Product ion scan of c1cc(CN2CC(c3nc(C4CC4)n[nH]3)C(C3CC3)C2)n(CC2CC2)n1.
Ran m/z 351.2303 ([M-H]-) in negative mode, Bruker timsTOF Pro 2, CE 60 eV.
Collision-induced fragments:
<pre>
174.104 100 <C10H12N3->,
172.088 26 <C10H10N3->,
134.073 22 <C7H8N3->,
158.073 20 <C9H8N3->,
188.119 9 <C11H14N3->,
121.065 8 <C6H7N3->,
147.080 5 <C8H9N3->,
215.130 5 <C12H15N4->,
186.091 5 <C10H10N4->,
186.104 3 <C11H12N3->,
185.084 2
</pre>
CCS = 190.8
